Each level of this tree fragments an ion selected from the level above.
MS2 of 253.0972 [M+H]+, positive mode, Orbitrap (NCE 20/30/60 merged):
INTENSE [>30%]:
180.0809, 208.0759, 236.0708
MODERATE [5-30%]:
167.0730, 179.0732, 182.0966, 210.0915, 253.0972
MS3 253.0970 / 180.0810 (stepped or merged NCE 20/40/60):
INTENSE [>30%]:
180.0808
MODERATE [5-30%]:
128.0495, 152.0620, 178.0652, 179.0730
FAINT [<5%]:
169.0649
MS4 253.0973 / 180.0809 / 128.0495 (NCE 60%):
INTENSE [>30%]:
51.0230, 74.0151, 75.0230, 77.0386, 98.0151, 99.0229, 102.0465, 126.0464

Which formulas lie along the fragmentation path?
C15H13N2O2+, minus C2H3NO2 gives C13H10N+, minus C4H4 gives C9H6N+
- Suggest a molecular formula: C15H12N2O2
- Identify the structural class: Benzazepines / Dibenzazepines
- Identify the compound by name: Oxcarbazepine
- Predicted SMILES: NC(=O)N1c2ccccc2CC(=O)c2ccccc21
